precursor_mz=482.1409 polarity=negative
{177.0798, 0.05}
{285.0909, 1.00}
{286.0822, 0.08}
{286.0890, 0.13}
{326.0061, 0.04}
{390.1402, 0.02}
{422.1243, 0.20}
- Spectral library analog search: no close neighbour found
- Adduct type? [M+HCOO]-
- What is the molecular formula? C20H27N3O4S2
- What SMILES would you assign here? CCC(=O)NCc1cc(S(=O)(=O)N(C)C2CCCc3nc(C)sc32)ccc1OC
- MS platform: Bruker timsTOF Pro 2
- Energy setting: 20/40/60 eV combined
- CCS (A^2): 204.3
